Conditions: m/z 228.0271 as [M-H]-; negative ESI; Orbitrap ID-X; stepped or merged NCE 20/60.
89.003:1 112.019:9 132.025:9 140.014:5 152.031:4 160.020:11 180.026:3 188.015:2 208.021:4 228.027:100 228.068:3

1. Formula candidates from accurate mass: C8H3N7O2 (-1.9 ppm), C10H6F3NO2 (-3.0 ppm), C6H12ClNO6 (-4.1 ppm), C5H12FN3O2S2 (-4.9 ppm); 11 CHNOPSFCl formulas within 5 ppm
2. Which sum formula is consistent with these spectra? C10H6F3NO2
3. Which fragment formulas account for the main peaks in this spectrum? 208.021 C10H4F2NO2-, 160.020 C9H3FNO-, 140.014 C9H2NO-, 112.019 C8H2N-
4. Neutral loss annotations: FH (hydrogen fluoride) to 208.021
5. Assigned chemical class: Phenylpropanoids and polyketides > Coumarins and derivatives
6. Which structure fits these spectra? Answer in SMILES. Nc1ccc2c(C(F)(F)F)cc(=O)oc2c1
